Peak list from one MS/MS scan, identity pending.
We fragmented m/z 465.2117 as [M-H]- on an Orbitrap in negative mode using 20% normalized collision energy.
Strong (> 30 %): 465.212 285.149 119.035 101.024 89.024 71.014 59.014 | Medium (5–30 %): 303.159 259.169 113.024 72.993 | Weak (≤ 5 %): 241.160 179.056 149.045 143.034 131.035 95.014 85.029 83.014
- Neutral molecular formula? C24H34O9
- Proposed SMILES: c1(OC2OC(CO)C(O)C(O)C2O)cc(CC=C(C)C)c(C(O)C(=O)O)c(CC=C(C)C)c1
